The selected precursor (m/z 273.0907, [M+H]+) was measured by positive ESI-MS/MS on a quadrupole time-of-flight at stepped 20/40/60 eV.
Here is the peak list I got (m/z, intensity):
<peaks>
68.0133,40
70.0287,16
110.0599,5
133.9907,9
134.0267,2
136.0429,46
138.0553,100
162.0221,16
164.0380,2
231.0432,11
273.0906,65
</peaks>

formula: C11H16N2O4S
smiles: CC(C)c1cc(C(=O)N2CCS(=O)(=O)CC2)on1
